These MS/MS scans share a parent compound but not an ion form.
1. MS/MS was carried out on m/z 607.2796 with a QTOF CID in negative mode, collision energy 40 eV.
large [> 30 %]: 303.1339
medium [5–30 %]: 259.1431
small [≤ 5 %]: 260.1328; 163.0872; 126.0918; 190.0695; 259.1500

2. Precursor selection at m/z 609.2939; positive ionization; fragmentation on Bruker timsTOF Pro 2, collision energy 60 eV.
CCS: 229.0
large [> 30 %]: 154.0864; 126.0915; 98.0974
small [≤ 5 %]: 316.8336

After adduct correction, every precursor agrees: 304.1434 from 607.2796 as [2M-H]-, 304.1433 from 609.2939 as [2M+H]+.
Molecular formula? C16H20N2O4. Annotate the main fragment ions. from the [2M-H]- precursor, 303.1339 C16H19N2O4-. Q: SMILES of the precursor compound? O=C(CN1CCCCCC1=O)NCc1cccc(C(=O)O)c1.
